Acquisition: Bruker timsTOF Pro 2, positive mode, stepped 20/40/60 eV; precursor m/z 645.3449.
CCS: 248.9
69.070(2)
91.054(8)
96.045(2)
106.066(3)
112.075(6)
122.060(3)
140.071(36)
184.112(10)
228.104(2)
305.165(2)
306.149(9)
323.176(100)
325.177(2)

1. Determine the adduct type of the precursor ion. [2M+H]+
2. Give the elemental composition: C20H22N2O2
3. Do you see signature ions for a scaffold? 91.054 = benzyl/tropylium
4. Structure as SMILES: CC1CC(C(=O)Nc2ccccc2Cc2ccccc2)CC(=O)N1
5. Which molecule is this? rac-(2R,4S)-N-(2-benzylphenyl)-2-methyl-6-oxopiperidine-4-carboxamide
